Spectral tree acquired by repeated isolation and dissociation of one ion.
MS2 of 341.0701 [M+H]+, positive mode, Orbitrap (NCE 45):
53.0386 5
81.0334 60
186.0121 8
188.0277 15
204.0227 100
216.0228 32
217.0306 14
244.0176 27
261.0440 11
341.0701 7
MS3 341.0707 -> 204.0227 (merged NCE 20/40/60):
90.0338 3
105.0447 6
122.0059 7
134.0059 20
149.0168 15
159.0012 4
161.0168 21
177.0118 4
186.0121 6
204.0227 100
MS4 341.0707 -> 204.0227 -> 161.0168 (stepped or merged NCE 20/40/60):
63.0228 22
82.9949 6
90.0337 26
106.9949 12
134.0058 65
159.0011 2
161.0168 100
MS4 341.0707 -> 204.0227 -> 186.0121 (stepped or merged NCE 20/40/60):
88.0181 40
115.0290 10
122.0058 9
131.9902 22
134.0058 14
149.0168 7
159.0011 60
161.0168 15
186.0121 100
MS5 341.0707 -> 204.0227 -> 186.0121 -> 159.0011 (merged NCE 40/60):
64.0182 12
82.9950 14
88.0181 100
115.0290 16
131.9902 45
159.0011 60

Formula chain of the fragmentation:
C16H13N4O3S+ -(C7H7NO2)-> C9H6N3OS+ -(CHNO)-> C8H5N2S+
C16H13N4O3S+ -(C7H7NO2)-> C9H6N3OS+ -(H2O)-> C9H4N3S+ -(CHN)-> C8H3N2S+
Q: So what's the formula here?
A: C16H12N4O3S
Q: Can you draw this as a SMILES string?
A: O=C(Cn1cnc2c(sc3ncccc32)c1=O)NCc1ccco1
